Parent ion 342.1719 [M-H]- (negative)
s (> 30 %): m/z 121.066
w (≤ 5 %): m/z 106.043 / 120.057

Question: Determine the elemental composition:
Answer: C20H25NO4
Question: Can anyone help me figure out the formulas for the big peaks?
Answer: 121.066 C8H9O-
Question: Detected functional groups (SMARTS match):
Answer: carboxylic acid, tertiary amine, benzene ring, piperidine, furan
Question: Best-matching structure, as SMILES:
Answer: Cc1ccc(C)c(OC2CCN(Cc3cc(C)c(C(=O)O)o3)CC2)c1
Question: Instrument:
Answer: Bruker timsTOF Pro 2
Question: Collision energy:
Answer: 60 eV
Question: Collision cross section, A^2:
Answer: 197.5
